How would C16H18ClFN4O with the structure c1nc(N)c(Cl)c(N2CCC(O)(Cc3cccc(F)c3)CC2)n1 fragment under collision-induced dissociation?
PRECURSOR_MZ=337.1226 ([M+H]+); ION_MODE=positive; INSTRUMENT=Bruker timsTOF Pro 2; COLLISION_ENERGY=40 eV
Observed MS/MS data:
149.083 75
157.028 475
193.109 124 C9H13N4O+
207.014 71
211.075 476 C9H12ClN4+
227.070 95 C9H12ClN4O+
309.091 60 C14H15ClFN4O+
337.123 999 C16H19ClFN4O+
